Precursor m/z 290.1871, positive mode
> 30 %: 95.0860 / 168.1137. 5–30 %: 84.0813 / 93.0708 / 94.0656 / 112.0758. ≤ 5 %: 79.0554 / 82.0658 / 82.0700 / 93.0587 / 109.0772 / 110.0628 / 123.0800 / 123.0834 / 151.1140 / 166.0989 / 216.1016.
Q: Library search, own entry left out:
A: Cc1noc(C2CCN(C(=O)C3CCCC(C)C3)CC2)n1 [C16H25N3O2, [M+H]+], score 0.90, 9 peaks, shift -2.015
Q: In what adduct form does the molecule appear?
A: [M+H]+
Q: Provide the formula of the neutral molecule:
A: C16H23N3O2
Q: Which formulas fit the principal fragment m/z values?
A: 168.1137 C8H14N3O+; 112.0758 C6H10NO+; 95.0860 C7H11+; 94.0656 C6H8N+; 84.0813 C5H10N+
Q: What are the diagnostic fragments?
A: 84.0813 = tetrahydropyridinium (piperidine type)
Q: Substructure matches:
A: amide; piperidine
Q: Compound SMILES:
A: Cc1noc(C2CCN(C(=O)C3CC4CCC3C4)CC2)n1
Q: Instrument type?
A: Bruker timsTOF Pro 2
Q: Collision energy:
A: 40 eV
Q: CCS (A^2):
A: 170.5
